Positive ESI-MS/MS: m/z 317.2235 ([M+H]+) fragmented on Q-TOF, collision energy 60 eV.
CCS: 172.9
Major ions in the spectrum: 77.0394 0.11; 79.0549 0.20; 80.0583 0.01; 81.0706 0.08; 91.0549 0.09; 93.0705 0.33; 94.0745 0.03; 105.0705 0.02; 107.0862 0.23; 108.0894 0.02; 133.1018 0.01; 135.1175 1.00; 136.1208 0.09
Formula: C19H28N2O2
Smiles: N#CCCN(C(=O)C1CCCOC1)C12CC3CC(CC(C3)C1)C2
